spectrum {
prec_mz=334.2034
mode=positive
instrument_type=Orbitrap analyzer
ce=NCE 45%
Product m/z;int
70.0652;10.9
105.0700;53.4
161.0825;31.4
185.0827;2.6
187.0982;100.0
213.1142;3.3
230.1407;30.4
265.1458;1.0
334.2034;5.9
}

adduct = [M+H]+
formula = C20H23N5
fragments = 230.1407 C12H16N5+, 213.1142 C12H13N4+, 187.0982 C10H11N4+, 105.0700 C8H9+, 70.0652 C4H8N+
class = Organoheterocyclic compounds > Diazinanes > Piperazines
smiles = CC(Nc1nc(N2CCNCC2)nc2ccccc12)c1ccccc1
